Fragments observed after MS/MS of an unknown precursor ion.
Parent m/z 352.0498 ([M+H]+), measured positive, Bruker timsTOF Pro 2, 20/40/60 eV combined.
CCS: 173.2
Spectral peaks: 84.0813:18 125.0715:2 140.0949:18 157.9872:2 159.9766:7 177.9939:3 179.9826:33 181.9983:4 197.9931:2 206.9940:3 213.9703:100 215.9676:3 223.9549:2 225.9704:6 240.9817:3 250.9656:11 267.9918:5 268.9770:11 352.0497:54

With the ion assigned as [M+H]+, the free molecule has mass 352.0498 - 1.0073 = 351.0425.
117 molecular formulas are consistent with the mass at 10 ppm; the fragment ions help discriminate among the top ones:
C8H19ClN3O6PS +1.3 ppm, 96%
C13H13ClF3N3OS +1.5 ppm, 99%
C12H13F3N3O2PS +2.0 ppm, 99%
Tie-break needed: C13H13ClF3N3OS = C12H13F3N3O2PS on fragment coverage. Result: C13H13ClF3N3OS (+1.5 ppm, RDBE 7).
Reading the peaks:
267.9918 C8H6ClF3N3S+, loss of C5H8O
225.9704 C7H4ClF3NS+, loss of C6H10N2O
213.9703 C6H4ClF3NS+, loss of C7H10N2O
181.9983 C6H4ClF3N+, loss of C7H10N2OS
179.9826 C6H2ClF3N+, loss of C7H12N2OS
159.9766 C6HClF2N+, loss of C7H13FN2OS
140.0949 C7H12N2O+, loss of C6H2ClF3NS
Cleavage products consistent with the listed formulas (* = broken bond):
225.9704 *CSc1ncc(C(F)(F)F)cc1Cl
213.9703 *Sc1ncc(C(F)(F)F)cc1Cl
181.9983 *c1ncc(C(F)(F)F)cc1Cl
179.9826 *c1ncc(C(F)(F)F)cc1Cl
Match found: C13H13ClF3N3OS / CC(C)(C)c1nc(CSc2ncc(C(F)(F)F)cc2Cl)no1
